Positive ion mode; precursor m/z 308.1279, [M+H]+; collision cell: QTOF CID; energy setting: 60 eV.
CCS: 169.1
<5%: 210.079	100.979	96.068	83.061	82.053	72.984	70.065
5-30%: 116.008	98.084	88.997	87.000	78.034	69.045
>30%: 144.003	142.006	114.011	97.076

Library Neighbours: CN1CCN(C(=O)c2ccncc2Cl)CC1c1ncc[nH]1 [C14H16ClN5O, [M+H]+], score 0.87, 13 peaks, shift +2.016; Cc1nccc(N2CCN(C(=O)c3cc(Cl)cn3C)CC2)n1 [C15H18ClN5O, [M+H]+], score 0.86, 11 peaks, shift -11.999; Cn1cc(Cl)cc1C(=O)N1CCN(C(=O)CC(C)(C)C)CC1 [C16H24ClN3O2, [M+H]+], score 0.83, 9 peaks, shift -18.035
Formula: C14H18ClN5O
Rdbe: 8
Groups: amide; tertiary amine; piperazine; imidazole; aryl chloride
Smiles: CN1CCN(C(=O)c2cc(Cl)cn2C)CC1c1ncc[nH]1
Name: 4-(4-chloro-1-methyl-1H-pyrrole-2-carbonyl)-2-(1H-imidazol-2-yl)-1-methylpiperazine
